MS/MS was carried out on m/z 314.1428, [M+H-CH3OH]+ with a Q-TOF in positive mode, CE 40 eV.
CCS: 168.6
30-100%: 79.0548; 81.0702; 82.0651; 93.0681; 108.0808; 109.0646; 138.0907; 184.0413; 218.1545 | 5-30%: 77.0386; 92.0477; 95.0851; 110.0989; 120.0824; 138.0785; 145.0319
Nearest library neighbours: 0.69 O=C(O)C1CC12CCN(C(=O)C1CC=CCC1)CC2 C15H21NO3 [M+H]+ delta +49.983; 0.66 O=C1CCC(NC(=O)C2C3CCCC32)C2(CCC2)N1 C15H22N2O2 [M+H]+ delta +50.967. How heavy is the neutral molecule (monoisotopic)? 345.1610. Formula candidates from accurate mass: C12H23F4N5S (+2.1 ppm), C16H27NO5S (+2.2 ppm), C14H29F2NO2S2 (+2.8 ppm), C13H29Cl2N3O3 (+9.1 ppm), C12H29ClN3O4P (+9.6 ppm); 48 CHNOPSFCl formulas within 10 ppm. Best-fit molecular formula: C16H27NO5S. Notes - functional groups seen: ester; methoxy; sulfonamide; piperidine. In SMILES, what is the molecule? COC(=O)C1CC12CCN(S(=O)(=O)CC(OC)C1CCC1)CC2.
